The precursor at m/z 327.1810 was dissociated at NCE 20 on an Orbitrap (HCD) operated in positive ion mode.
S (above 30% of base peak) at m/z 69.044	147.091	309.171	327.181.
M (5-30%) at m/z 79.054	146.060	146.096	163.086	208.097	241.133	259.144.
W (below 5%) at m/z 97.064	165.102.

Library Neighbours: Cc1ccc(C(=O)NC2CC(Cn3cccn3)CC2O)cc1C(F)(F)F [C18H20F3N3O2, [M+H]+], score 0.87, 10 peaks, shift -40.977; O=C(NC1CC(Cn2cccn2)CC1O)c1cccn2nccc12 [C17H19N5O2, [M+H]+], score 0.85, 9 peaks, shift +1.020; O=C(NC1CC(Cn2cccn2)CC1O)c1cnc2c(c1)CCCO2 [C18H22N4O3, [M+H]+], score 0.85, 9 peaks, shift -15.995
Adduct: [M+H]+
Neutral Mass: 326.1743
Formula: C18H22N4O2
Fragments: 309.171 C18H21N4O+; 147.091 C9H11N2+; 146.060 C9H8NO+; 79.054 C6H7+; 69.044 C3H5N2+
Groups: amide, alcohol, pyridine, pyrazole
Smiles: O=C(NC1CC(Cn2cccn2)CC1O)c1ccnc2c1CCC2
